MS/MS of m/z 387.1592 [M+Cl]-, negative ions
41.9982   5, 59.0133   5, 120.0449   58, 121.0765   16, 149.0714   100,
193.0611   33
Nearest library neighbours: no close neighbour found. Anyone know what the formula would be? C20H24N4O2. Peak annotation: 149.0714 C8H9N2O-; 121.0765 C7H9N2-; 120.0449 C7H6NO-. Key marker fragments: 41.9982 = cyanate. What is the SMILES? C1CCN(C(=O)c2ccccc2)CC1NC(=O)c1n[nH]c2c1CCCC2. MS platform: Orbitrap ID-X. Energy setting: NCE 60.
